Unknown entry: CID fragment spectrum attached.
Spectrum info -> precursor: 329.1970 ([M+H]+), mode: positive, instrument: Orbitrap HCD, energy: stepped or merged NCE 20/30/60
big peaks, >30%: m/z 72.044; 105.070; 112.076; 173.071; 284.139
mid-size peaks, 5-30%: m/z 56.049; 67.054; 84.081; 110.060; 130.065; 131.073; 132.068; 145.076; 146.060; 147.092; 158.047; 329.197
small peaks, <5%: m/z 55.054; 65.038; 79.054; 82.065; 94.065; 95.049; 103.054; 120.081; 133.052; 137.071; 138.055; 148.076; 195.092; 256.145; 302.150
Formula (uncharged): C18H24N4O2
Assigned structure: Cc1ccccc1Cc1noc(C2CCN(C(=O)N(C)C)CC2)n1
